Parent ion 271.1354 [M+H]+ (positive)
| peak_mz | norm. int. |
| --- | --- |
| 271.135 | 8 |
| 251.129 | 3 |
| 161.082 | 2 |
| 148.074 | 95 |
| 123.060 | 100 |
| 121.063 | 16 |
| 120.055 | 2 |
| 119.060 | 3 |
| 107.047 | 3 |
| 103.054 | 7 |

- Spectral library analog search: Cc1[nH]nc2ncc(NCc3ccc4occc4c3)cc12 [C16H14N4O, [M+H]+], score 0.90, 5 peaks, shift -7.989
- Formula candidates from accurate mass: C9H23ClN4OS (0.0 ppm), C15H15FN4 (+0.2 ppm), C8H23N4O2PS (+0.7 ppm), C12H24F2S2 (-2.3 ppm), C12H16F2N4O (-4.1 ppm); 8 CHNOPSFCl formulas within 5 ppm
- Which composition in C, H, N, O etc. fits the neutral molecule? C15H15FN4
- Groups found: benzene ring; pyridine; pyrazole; aryl fluoride
- Identify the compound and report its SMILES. Cc1ccc(F)c(CNc2cnc3n[nH]c(C)c3c2)c1
- Identified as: N-[(2-fluoro-5-methylphenyl)methyl]-3-methyl-1H-pyrazolo[3,4-b]pyridin-5-amine
- Instrument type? Orbitrap ID-X
- Collision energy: NCE 45
